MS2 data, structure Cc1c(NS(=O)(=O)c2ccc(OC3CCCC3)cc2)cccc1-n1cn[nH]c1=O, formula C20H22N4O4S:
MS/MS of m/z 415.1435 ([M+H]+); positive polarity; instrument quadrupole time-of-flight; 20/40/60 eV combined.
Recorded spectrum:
moz = 93.034 int = 6
moz = 104.050 int = 6
moz = 106.066 int = 19
moz = 109.029 int = 5
moz = 116.050 int = 5
moz = 131.062 int = 7
moz = 143.061 int = 5
moz = 146.072 int = 8
moz = 156.996 int = 13
moz = 159.056 int = 22
moz = 173.082 int = 7
moz = 189.078 int = 10
moz = 190.086 int = 9
moz = 191.094 int = 15
moz = 347.081 int = 100
